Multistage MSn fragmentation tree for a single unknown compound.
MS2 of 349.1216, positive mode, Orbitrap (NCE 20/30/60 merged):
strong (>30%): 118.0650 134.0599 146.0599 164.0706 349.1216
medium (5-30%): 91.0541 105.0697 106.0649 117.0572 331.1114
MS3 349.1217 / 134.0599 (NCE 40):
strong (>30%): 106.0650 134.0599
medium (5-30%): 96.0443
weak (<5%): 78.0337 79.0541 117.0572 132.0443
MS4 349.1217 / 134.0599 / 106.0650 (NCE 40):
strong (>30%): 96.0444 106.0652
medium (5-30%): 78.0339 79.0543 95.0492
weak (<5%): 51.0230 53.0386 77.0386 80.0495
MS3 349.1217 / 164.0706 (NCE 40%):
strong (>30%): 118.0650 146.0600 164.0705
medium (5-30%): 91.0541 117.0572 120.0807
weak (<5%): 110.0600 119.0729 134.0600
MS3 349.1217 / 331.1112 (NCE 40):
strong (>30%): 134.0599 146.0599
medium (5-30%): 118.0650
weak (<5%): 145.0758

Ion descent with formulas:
C17H21N2O4S+, minus C9H13NO3S gives C8H8NO+, minus CO gives C7H8N+
C17H21N2O4S+, minus C8H11NO2S gives C9H10NO2+
C17H21N2O4S+, minus H2O gives C17H19N2O3S+
Q: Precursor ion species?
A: [M+H]+
Q: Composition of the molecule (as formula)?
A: C17H20N2O4S
Q: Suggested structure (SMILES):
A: Cc1ccc(C)cc1S(=O)(=O)NCC(Cc1ccccn1)C(=O)O
